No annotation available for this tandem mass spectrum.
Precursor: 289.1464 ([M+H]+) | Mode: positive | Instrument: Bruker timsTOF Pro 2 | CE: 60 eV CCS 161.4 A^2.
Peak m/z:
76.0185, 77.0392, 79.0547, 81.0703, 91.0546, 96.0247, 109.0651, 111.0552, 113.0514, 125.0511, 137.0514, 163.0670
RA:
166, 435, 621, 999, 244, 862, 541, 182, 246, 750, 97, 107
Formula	C15H17FN4O
Smiles	Cc1nnc(C23CCCC2CN(c2ncccc2F)C3)o1
Name	2-[(3aR,6aR)-3a-(5-methyl-1,3,4-oxadiazol-2-yl)-octahydrocyclopenta[c]pyrrol-2-yl]-3-fluoropyridine
